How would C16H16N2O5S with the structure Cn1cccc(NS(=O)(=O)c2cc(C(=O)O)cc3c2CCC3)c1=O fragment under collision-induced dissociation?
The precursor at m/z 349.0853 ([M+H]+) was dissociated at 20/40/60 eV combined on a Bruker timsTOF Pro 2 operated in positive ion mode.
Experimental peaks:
81.0450 6 C4H5N2+
95.0608 7 C5H7N2+
96.0686 12 C5H8N2+
124.0636 100 C6H8N2O+
156.9852 2
331.0765 10 C16H15N2O4S+
349.0858 3 C16H17N2O5S+
